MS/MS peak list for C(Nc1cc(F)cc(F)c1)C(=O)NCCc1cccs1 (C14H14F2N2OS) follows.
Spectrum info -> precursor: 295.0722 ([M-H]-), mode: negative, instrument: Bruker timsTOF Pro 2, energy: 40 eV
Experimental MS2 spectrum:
data <- data.frame(mz = c(185.053, 167.042, 142.048, 128.032, 113.021, 97.012, 96.004, 93.015),
  intensity = c(22, 12, 30, 14, 100, 69, 37, 22),
  ion = c("C8H7F2N2O-", "C8H5F2N2-", "C7H6F2N-", "C6H4F2N-", "C6H3F2-", "C5H5S-", "C5H4S-", "C6H2F-"))
CCS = 169.8
